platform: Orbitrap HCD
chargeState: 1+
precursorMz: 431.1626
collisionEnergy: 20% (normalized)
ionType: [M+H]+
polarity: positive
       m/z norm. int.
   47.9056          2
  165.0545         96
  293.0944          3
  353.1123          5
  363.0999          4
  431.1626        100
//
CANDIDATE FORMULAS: C25H23ClN4O (-1.7 ppm), C22H26N2O5S (-2.1 ppm), C17H30Cl2F2N4S (+3.9 ppm), C18H36ClO3PS2 (+4.9 ppm); 105 CHNOPSFCl formulas within 5 ppm
FORMULA: C22H26N2O5S
FRAGMENTS: 363.0999 C17H19N2O5S+; 165.0545 C9H9O3+
SMILES: O=S(=O)(NC1CCCC1)c1ccc2c(c1)CCN2C(=O)c1ccc(OC)cc1OC
